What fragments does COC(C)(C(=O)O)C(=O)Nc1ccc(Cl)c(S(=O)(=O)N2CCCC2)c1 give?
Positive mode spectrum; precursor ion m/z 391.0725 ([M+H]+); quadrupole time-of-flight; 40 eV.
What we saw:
70.0661[100]
103.0396[27]
104.0466[14]
126.0110[23]
127.0190[25]
154.0063[39]
178.0061[11]
180.0214[48]
195.0095[11]
197.0247[72]
208.0169[13]
210.0323[53]
212.0480[37]
261.0474[23]
285.0461[15]
345.0680[11]
